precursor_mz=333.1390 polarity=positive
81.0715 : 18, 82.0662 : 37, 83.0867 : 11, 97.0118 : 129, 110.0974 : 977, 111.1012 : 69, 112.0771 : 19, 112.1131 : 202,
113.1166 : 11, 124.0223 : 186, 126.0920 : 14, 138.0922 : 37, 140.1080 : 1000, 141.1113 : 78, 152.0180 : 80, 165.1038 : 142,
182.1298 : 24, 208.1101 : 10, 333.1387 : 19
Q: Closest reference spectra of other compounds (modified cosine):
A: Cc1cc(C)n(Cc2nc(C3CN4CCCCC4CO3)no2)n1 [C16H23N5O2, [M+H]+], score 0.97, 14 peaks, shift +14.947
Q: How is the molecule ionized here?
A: [M+H]+
Q: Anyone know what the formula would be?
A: C16H20N4O2S
Q: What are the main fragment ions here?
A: 140.1080 C8H14NO+, 138.0922 C8H12NO+, 124.0223 C6H6NS+, 112.1131 C7H14N+, 110.0974 C7H12N+
Q: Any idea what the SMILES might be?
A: C1CC1c1ncsc1-c1nc(C2CN3CCCCC3CO2)no1
Q: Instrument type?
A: Bruker timsTOF Pro 2
Q: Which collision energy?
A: 40 eV
Q: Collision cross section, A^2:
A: 187.1
